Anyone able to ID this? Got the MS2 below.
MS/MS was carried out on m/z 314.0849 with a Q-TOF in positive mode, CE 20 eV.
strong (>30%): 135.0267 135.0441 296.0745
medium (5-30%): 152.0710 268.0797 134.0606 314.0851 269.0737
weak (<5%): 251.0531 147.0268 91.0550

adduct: [M+H]+
formula: C17H15NO3S
smiles: O=C(O)c1cccc(CNC(=O)C2CSc3ccccc32)c1
